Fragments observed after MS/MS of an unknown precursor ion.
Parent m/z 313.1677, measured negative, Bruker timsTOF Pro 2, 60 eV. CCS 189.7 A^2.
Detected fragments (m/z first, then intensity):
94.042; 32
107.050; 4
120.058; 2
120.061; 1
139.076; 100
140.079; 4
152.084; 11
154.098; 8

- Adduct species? [M-H]-
- Formula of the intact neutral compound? C17H22N4O2
- Name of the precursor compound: 1-(2,3-dihydro-1H-inden-2-yl)-3-[3-(2-methoxyethyl)-1-methyl-1H-pyrazol-5-yl]urea
- Which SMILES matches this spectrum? COCCc1cc(NC(=O)NC2Cc3ccccc3C2)n(C)n1
